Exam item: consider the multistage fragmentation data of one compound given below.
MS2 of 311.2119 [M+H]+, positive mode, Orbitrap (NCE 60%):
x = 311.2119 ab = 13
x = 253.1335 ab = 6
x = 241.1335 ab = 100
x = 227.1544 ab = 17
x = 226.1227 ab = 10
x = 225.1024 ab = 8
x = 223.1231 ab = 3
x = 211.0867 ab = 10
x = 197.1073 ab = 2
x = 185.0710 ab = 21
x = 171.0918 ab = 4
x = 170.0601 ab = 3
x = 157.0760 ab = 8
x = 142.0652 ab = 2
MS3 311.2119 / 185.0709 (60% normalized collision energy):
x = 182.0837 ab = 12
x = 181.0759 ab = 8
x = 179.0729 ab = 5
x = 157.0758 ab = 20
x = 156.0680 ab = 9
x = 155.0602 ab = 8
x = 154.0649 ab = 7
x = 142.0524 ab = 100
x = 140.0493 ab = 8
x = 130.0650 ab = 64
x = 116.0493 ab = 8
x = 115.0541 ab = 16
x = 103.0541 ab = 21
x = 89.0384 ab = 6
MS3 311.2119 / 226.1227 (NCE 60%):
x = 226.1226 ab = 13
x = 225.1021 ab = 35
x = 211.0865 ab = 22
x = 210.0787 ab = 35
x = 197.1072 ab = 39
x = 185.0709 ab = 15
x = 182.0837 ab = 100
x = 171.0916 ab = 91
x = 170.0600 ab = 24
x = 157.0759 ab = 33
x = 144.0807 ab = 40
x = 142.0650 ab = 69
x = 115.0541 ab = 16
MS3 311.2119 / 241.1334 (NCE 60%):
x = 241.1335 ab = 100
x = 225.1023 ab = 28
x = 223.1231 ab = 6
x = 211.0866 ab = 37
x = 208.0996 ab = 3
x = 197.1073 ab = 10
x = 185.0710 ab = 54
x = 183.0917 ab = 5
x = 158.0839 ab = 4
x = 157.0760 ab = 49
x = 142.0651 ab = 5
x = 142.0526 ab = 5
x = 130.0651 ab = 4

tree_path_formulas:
C20H27N2O+, minus C9H18 gives C11H9N2O+
C20H27N2O+, minus C5H11N gives C15H16NO+
C20H27N2O+, minus C5H10 gives C15H17N2O+
{"formula": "C20H26N2O", "smiles": "CCCCCNc1c2c(nc3ccccc13)CC(C)(C)CC2=O"}
